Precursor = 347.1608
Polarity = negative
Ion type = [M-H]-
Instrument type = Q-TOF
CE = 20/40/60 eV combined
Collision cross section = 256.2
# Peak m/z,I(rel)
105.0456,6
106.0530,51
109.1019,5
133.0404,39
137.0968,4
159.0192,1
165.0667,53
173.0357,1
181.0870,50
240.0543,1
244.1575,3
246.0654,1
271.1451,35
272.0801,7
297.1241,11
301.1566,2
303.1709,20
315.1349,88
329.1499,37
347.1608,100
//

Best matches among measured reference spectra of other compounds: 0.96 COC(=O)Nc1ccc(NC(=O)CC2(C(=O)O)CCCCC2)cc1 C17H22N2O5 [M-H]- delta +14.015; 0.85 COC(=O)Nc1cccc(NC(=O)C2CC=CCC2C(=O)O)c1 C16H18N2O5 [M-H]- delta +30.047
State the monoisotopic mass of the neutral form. 348.1685
Which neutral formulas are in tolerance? C15H28ClF3O3 (+0.5 ppm), C18H24N2O5 (-1.3 ppm), C24H22F2 (-2.5 ppm), C18H27ClF2O2 (+3.8 ppm); 53 CHNOPSFCl formulas within 10 ppm
Chemical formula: C18H24N2O5
Elucidated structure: COC(=O)Nc1ccc(NC(=O)CC2(C(=O)O)CCCCCC2)cc1
